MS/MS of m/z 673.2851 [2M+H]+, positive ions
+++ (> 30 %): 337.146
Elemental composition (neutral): C19H17FN4O. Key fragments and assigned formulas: 337.146 C19H18FN4O+. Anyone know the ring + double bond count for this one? 13. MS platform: Bruker timsTOF Pro 2. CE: 60 eV. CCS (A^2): 261.7.
